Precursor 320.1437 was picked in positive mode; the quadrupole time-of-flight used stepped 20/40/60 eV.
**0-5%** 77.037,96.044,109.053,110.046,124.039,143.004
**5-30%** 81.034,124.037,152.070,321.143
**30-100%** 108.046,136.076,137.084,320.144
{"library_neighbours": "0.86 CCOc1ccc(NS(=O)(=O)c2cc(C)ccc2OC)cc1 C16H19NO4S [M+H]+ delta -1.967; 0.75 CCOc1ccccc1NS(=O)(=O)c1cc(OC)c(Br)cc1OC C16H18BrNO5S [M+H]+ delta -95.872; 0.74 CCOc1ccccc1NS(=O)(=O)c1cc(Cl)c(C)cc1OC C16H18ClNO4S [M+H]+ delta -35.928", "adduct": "[M+Na]+", "formula": "C16H21F2NO2", "fragments": "137.084 C8H11NO+, 81.034 C5H5O+", "rdbe": "6", "groups": "amide; methoxy; benzene ring; aryl fluoride", "smiles": "COCCC1(CNC(=O)c2cc(F)ccc2F)CCCC1", "name": "2,5-difluoro-N-{[1-(2-methoxyethyl)cyclopentyl]methyl}benzamide"}
